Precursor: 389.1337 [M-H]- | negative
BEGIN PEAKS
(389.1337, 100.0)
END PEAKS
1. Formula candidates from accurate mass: C20H23FN2O3S (-0.9 ppm), C15H18N8O5 (+2.5 ppm), C16H32Cl2O4S (+2.9 ppm), C13H20F2N8O2S (+3.0 ppm), C15H27ClN6S2 (-4.5 ppm); 64 CHNOPSFCl formulas within 5 ppm
2. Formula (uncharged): C20H23FN2O3S
3. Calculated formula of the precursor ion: C20H22FN2O3S-
4. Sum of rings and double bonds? 10
5. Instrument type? Orbitrap ID-X
6. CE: 20% (normalized)
